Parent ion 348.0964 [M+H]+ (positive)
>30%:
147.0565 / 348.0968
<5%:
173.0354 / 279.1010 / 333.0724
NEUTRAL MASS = 347.0882
CANDIDATE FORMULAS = C10H12F3N9S (+0.8 ppm), C17H12F3N3O2 (+2.8 ppm), C9H17ClF3N7S (-4.5 ppm), C20H9N7 (-8.1 ppm); 89 CHNOPSFCl formulas within 10 ppm
FORMULA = C17H12F3N3O2
SMILES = Cc1cc(NC(=O)c2cc(-c3cccnc3)on2)cc(C(F)(F)F)c1
INSTRUMENT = Bruker timsTOF Pro 2
COLLISION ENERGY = 20 eV
CCS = 195.1
